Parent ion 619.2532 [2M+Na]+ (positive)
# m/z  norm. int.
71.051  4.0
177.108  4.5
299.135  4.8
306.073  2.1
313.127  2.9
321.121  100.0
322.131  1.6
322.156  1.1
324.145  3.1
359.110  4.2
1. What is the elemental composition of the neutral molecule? C17H18N2O3
2. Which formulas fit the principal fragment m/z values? 321.121 C17H18N2NaO3+; 71.051 C4H7O+
3. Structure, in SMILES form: COc1ccc(-c2cncc(C(=O)NC3CCOC3)c2)cc1
4. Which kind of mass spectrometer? Bruker timsTOF Pro 2
5. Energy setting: stepped 20/40/60 eV
6. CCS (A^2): 244.4
